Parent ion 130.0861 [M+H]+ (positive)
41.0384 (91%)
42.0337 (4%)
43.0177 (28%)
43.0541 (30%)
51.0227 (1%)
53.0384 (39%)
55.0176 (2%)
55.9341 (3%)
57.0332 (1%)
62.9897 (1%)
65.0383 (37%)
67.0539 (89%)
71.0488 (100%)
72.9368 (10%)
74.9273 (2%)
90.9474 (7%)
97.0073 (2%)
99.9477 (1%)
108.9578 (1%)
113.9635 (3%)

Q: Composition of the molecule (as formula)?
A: C6H11NO2
Q: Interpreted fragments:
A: 71.0488 C4H7O+, 67.0539 C5H7+, 65.0383 C5H5+, 53.0384 C4H5+, 41.0384 C3H5+
Q: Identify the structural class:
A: Organic acids and derivatives > Carboxylic acids and derivatives > Amino acids, peptides, and analogues
Q: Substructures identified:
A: carboxylic acid; primary amine
Q: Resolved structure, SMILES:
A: C=CC(N)CCC(=O)O
Q: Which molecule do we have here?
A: vigabatrin
Q: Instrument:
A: Orbitrap ID-X
Q: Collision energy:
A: 60% (normalized)
